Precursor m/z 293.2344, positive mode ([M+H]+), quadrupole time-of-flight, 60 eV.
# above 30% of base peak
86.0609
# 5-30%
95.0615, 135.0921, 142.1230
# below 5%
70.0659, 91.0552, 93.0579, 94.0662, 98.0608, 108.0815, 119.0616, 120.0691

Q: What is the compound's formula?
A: C16H28N4O
Q: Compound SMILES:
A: CC(C)CNC(=O)CCCN1CCC(c2cnn(C)c2)C1
Q: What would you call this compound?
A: 4-[3-(1-methyl-1H-pyrazol-4-yl)pyrrolidin-1-yl]-N-(2-methylpropyl)butanamide
